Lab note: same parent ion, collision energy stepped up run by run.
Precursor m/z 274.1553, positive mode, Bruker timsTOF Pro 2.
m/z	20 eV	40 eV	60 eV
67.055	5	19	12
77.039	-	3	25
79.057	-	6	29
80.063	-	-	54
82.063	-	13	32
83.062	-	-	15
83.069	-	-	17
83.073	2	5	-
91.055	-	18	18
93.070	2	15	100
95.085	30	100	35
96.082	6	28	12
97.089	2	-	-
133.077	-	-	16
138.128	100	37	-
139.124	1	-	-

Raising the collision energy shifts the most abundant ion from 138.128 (C9H16N+) to 93.070 (C7H9+).
Question: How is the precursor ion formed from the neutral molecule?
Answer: [M+H]+
Question: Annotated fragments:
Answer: 138.128 C9H16N+, 96.082 C6H10N+, 95.085 C7H11+, 93.070 C7H9+, 91.055 C7H7+, 80.063 C6H8+, 77.039 C6H5+, 67.055 C5H7+
Question: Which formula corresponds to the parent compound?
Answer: C15H19N3O2
Question: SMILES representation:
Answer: c1(CN(C)C(C2CC2)C2CC2)nc(-c2ccoc2)no1
Question: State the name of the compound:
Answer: (dicyclopropylmethyl)({[3-(furan-3-yl)-1,2,4-oxadiazol-5-yl]methyl})methylamine
